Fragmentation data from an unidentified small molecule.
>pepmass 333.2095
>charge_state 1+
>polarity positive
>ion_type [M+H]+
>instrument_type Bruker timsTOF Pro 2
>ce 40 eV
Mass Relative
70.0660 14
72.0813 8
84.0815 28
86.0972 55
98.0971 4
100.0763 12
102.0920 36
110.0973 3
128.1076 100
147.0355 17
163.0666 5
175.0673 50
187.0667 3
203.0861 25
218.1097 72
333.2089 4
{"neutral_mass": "332.2012", "precursor_ion": "C18H26FN4O+", "fragments": "218.1097 C12H13FN3+, 128.1076 C7H14NO+, 86.0972 C5H12N+", "diagnostic_ions": "100.0763 = methylene-morpholinium", "formula": "C18H25FN4O", "rdbe": "8", "groups": "tertiary amine; aniline nitrogen; nitrile; benzene ring; piperazine; morpholine; aryl fluoride", "smiles": "CCN1CCOC(CN2CCN(c3ccc(C#N)cc3F)CC2)C1"}
